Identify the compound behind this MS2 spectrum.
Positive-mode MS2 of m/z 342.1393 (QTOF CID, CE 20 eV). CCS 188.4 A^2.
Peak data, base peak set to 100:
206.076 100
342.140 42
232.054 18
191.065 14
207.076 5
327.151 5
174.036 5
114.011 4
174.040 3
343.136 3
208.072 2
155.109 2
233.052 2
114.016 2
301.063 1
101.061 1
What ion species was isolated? [M+H]+. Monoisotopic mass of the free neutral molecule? 341.1310. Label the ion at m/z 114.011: C3H4N3S+. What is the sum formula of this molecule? C17H19N5OS. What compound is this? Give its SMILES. Cc1ccc(Cc2nnc(NC(=O)NC3CCCC3C#N)s2)cc1.
